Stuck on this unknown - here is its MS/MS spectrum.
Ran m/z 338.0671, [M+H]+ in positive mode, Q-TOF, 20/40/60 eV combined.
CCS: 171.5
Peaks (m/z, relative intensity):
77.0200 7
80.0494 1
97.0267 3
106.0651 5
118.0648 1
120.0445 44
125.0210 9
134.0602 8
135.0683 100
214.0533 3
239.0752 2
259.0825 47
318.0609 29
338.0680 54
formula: C13H14F3NO4S
smiles: CS(=O)(=O)c1ccc2c(c1)N(C(=O)CCC(F)(F)F)CCO2
